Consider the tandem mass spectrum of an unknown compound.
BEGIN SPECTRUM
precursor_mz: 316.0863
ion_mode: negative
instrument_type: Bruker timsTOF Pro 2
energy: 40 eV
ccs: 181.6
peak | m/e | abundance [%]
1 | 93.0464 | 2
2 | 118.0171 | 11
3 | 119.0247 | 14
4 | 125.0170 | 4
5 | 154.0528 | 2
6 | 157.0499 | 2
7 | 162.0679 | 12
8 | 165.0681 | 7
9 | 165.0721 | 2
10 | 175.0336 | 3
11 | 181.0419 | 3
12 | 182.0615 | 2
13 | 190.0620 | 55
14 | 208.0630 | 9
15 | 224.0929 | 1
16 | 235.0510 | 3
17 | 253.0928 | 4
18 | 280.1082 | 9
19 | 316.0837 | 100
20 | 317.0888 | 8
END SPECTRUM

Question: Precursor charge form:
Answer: [M-H]-
Question: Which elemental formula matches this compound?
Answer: C16H16ClN3O2
Question: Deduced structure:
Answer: Cc1ccc(C(=O)Nc2ccnc(C(=O)N(C)C)c2)cc1Cl
